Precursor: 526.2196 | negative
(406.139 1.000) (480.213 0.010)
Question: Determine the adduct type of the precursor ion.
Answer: [M+HCOO]-
Question: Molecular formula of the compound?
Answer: C26H31N3O6
Question: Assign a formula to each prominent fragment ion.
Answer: 406.139 C22H20N3O5-
Question: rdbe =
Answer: 13
Question: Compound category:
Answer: Organic acids and derivatives > Carboxylic acids and derivatives > Amino acids, peptides, and analogues
Question: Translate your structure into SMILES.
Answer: N1(C(=O)OC(C)(C)C)Cc2ccccc2CC1C(=O)NC(C)C(=O)Nc1ccc2c(c1)OCCO2
Question: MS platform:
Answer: Orbitrap ID-X
Question: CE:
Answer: 15% (normalized)
